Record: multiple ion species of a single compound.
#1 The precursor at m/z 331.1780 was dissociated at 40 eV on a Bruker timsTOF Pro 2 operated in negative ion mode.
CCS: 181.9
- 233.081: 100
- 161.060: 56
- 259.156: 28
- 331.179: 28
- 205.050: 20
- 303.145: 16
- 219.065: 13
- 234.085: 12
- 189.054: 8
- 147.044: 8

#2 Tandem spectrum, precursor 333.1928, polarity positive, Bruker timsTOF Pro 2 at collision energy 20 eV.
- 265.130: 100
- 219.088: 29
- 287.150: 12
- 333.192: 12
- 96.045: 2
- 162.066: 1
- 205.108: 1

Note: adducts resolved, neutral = 332.1853 from 331.1780 as [M-H]-, 332.1855 from 333.1928 as [M+H]+.
{"formula": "C17H24N4O3", "fragments": "from the [M+H]+ precursor, 287.150 C15H19N4O2+; 265.130 C12H17N4O3+; 219.088 C10H11N4O2+", "smiles": "CCOC(=O)c1c(C)nn2c(=O)cc(CN(C)C(C)C3CC3)[nH]c12"}
